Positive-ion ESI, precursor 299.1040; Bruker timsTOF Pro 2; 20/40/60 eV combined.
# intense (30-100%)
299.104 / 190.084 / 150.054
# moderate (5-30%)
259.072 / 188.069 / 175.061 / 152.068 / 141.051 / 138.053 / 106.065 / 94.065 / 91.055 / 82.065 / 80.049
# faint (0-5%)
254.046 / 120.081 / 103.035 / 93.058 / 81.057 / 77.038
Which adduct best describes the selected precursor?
[M+H]+
What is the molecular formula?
C11H17F3N2O2S
Annotation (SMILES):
C#CCCN1CC(C(F)(F)F)C(S(=O)(=O)N(C)C)C1
